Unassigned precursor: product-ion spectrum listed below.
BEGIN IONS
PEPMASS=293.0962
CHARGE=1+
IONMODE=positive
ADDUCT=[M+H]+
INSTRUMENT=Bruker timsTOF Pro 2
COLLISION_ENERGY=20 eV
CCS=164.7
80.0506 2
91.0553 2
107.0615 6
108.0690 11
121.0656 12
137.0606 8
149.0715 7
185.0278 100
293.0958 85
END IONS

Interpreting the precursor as [M+H]+ gives M = 293.0962 - 1.0073, i.e. 292.0889 Da.
Accurate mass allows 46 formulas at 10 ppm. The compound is C14H16N2O3S (+2.6 ppm, 8 rings plus double bonds).
Assign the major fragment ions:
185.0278 C8H9O3S+, loss of C6H8N2
121.0656 C8H9O+, loss of C6H8N2O2S
108.0690 C6H8N2+, loss of C8H9O3S
107.0615 C6H7N2+, loss of C8H10O3S
Each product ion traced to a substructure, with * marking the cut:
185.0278 *S(=O)(=O)c1ccc(OC)c(C)c1
121.0656 *c1ccc(OC)c(C)c1
108.0690 *N(C)c1ccccn1
107.0615 *N(C)c1ccccn1
Identified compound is 4-methoxy-N,3-dimethyl-N-(pyridin-2-yl)benzene-1-sulfonamide; C14H16N2O3S; COc1ccc(S(=O)(=O)N(C)c2ccccn2)cc1C
